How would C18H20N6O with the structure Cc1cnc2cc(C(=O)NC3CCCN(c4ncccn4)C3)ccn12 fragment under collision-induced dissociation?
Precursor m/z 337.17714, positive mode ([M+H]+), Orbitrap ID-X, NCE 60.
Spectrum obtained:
104.04939(0.167),108.05557(0.136),131.06032(0.600),134.07124(0.205),149.07092(0.054),159.05519(1.000),
162.10259(0.124),176.08197(0.040)
